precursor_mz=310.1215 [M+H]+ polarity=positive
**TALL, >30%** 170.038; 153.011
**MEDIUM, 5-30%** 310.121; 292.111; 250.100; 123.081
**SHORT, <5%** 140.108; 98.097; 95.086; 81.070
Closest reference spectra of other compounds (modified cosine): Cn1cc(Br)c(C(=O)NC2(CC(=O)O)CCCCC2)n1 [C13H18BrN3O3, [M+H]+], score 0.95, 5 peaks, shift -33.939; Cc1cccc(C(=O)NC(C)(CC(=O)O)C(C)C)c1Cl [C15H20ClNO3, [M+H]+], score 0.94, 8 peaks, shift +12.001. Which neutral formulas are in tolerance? C8H18F3N3O6 (-1.8 ppm), C16H20ClNO3 (+3.4 ppm), C15H20NO4P (+4.0 ppm), C10H21ClN5O2P (+6.7 ppm), C19H16FNO2 (-7.4 ppm); 39 CHNOPSFCl formulas within 10 ppm. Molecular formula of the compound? C16H20ClNO3. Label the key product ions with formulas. 292.111 C16H19ClNO2+, 250.100 C14H17ClNO+, 170.038 C8H9ClNO+, 153.011 C8H6ClO+, 123.081 C8H11O+. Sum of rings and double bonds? 7. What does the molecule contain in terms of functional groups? carboxylic acid, amide, benzene ring, aryl chloride. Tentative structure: Cc1ccc(C(=O)NC2(CC(=O)O)CCCCC2)c(Cl)c1. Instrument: Bruker timsTOF Pro 2. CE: 20 eV. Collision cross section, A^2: 168.6.
